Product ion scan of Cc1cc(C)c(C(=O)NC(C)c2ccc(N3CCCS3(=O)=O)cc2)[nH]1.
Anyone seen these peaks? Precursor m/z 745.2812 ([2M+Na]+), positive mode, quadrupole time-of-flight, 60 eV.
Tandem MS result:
Major (30-100%): 384.135 [C18H23N3NaO3S+]. Moderate (5-30%): 289.062 [C12H14N2NaO3S+] / 292.142 [C16H19N3NaO+]. Minor (0-5%): 224.075 [C11H14NO2S+].
Collision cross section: 255.5
